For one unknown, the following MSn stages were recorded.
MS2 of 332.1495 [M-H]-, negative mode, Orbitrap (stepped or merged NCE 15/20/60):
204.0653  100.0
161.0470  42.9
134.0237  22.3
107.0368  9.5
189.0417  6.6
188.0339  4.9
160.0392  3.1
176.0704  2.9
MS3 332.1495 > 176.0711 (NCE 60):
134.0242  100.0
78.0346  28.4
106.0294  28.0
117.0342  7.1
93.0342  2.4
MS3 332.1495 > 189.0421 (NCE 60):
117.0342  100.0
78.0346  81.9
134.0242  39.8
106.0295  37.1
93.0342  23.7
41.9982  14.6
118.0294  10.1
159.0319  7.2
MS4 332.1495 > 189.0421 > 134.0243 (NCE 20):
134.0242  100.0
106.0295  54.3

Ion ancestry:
C18H22NO5- -(C8H12O3)-> C10H10NO2-
C18H22NO5- -(C8H15O2)-> C10H7NO3- -(C3H3O)-> C7H4NO2-
Formula	C18H23NO5
Name	N-(4-methoxyphenyl)-7,7-dimethyl-2-oxo-1,8-dioxaspiro[4.5]decane-4-carboxamide
Smiles	COc1ccc(NC(=O)C2CC(=O)OC23CCOC(C)(C)C3)cc1
